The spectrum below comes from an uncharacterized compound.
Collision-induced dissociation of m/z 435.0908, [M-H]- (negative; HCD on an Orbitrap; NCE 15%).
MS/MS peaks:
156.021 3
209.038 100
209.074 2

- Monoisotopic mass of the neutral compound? 436.0972
- Any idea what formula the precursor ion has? C19H20ClN4O4S-
- Identify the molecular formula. C19H21ClN4O4S
- Ring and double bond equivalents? 11
- Which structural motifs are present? methoxy, aniline nitrogen, sulfonamide, urea, benzene ring, aryl chloride
- Structure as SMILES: COc1ccc(Cl)cc1NC(=O)NCCN1c2ccccc2N(C2CC2)S1(=O)=O
